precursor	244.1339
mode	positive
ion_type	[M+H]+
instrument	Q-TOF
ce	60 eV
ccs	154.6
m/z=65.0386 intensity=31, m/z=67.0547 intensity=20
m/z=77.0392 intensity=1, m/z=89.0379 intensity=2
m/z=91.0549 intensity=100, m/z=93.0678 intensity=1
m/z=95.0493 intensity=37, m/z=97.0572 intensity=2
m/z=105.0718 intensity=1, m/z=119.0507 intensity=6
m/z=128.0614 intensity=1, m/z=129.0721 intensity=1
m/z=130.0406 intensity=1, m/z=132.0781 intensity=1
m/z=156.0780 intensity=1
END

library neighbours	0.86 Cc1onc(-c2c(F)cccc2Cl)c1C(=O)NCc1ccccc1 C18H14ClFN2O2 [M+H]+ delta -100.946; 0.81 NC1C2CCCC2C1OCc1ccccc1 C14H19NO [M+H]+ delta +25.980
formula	C15H17NO2
fragments	95.0493 C6H7O+, 91.0549 C7H7+, 65.0386 C5H5+
smiles	Cc1ccc(C(=O)N(C)C(C)c2ccco2)cc1
